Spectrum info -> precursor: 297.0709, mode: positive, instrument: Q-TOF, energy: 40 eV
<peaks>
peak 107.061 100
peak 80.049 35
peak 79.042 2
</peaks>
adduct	[M+H]+
formula	C13H13FN2O3S
precursor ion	C13H14FN2O3S+
smiles	COc1cc(S(=O)(=O)NCc2ccncc2)ccc1F
